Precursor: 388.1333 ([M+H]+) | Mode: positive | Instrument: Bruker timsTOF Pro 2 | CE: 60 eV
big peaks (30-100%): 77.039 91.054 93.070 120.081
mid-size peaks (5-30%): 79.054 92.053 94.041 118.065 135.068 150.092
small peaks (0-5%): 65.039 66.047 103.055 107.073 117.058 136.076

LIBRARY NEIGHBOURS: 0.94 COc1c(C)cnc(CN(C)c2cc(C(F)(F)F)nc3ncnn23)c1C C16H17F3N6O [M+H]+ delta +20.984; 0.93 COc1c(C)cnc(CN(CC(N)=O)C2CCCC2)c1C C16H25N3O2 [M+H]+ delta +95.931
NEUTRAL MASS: 387.1253
CANDIDATE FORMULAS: C19H21N3O4S (+1.9 ppm), C18H24Cl2FN3O (-5.2 ppm), C9H22ClF4N7OS (+7.5 ppm); 125 CHNOPSFCl formulas within 10 ppm
FORMULA: C19H21N3O4S
FRAGMENTS: 150.092 C9H12NO+, 135.068 C8H9NO+, 120.081 C8H10N+, 118.065 C8H8N+, 91.054 C7H7+
SMILES: CCOC(=O)c1sc2ncn(Cc3ncc(C)c(OC)c3C)c(=O)c2c1C
